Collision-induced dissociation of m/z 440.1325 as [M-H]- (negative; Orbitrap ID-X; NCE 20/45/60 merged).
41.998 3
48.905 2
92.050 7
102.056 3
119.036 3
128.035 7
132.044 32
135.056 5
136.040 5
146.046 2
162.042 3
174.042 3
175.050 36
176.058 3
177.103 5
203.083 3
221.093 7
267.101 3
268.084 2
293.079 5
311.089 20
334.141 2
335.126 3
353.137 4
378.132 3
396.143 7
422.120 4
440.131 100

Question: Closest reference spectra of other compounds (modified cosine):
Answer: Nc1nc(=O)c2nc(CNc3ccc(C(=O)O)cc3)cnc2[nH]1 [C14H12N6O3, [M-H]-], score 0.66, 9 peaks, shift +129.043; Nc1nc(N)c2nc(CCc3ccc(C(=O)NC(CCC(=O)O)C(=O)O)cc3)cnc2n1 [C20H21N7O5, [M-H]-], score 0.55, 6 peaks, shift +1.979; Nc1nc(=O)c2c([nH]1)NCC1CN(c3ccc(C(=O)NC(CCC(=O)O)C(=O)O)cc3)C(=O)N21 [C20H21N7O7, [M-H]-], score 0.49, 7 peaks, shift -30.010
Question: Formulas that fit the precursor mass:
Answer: C19H19N7O6 (+0.2 ppm), C12H24F4N5O6P (-0.6 ppm), C11H29ClFN7O4S2 (+0.6 ppm); 110 CHNOPSFCl formulas within 5 ppm
Question: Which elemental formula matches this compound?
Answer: C19H19N7O6
Question: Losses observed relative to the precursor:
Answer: CO2 (carbon dioxide) to 396.143
Question: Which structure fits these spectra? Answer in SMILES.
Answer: Nc1nc(=O)c2nc(CNc3ccc(C(=O)NC(CCC(=O)O)C(=O)O)cc3)cnc2[nH]1
Question: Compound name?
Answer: 2-((4-((2-Amino-4-Oxo-1H-Pteridin-6-Yl)Methylamino)Benzoyl)Amino)Pentanedioic Acid
